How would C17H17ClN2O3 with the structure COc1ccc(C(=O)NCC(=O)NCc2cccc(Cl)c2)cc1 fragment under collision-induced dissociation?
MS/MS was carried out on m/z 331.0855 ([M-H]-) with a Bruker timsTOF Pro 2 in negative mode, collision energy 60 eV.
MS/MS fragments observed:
strong (>30%): 148.040 [C8H6NO2-] 120.021 92.027
medium (5-30%): 121.029 [C7H5O2-] 93.035 [C6H5O-]
weak (<5%): 118.029 [C7H4NO-] 107.048 [C7H7O-]
CCS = 183.4
